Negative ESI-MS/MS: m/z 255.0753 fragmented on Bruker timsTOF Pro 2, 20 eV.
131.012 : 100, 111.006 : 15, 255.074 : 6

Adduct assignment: [M-H]-
Formulas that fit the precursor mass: C12H11F3N2O (+0.9 ppm), C14H15ClF2 (-1.8 ppm), C10H16F3O2P (-5.6 ppm); 26 CHNOPSFCl formulas within 10 ppm
What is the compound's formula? C12H11F3N2O
Substructure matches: amide, nitrile, benzene ring, aryl fluoride
Resolved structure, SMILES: CCC(CC#N)NC(=O)c1cc(F)c(F)cc1F
